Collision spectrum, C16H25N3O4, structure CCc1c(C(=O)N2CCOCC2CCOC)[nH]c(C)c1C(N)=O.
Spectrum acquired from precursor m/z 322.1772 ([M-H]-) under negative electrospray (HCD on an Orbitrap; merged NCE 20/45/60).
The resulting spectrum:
322.1769|100 108.0813|51 151.0870|38 195.0768|14 41.9981|14 220.1084|4 152.0710|4 177.1026|3
